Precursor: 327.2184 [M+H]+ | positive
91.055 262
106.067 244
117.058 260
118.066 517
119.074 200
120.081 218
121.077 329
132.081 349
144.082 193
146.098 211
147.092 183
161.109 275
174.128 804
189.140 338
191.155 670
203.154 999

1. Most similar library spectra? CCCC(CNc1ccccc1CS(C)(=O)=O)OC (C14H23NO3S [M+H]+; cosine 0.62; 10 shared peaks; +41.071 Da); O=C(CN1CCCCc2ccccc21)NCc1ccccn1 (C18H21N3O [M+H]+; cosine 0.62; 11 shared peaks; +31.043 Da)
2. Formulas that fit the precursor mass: C19H26N4O (+1.4 ppm), C15H32ClFN2O2 (-7.7 ppm), C13H31ClN4O3 (+8.1 ppm), C19H31FOS (+9.7 ppm); 21 CHNOPSFCl formulas within 10 ppm
3. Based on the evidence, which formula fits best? C19H26N4O
4. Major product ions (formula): 203.154 C13H19N2+; 191.155 C12H19N2+; 189.140 C12H17N2+; 174.128 C12H16N+; 161.109 C10H13N2+; 132.081 C9H10N+; 121.077 C7H9N2+; 118.066 C8H8N+
5. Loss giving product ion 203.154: C6H8N2O
6. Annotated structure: O=C(CCCn1ccnc1)Nc1cccc(N2CCCCCC2)c1
7. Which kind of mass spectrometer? Bruker timsTOF Pro 2
8. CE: 60 eV
9. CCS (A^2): 183.2
